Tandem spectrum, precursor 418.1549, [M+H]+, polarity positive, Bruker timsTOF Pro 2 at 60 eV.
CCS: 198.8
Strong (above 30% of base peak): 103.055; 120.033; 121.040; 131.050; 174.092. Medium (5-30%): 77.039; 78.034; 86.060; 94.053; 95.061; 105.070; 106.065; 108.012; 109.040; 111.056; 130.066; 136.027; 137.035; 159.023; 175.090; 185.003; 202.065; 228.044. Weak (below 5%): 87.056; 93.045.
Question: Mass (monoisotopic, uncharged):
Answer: 417.1471
Question: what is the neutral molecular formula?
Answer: C19H23N5O4S
Question: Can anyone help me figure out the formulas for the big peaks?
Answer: 174.092 C11H12NO+, 137.035 C6H5N2O2+, 131.050 C9H7O+, 121.040 C6H5N2O+, 103.055 C8H7+
Question: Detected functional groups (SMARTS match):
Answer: lactam, sulfonamide, urea, benzene ring, pyridine
Question: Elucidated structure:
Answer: CN(C)S(=O)(=O)c1ccc(NC(=O)N2CCNC(=O)CC2c2ccccc2)nc1
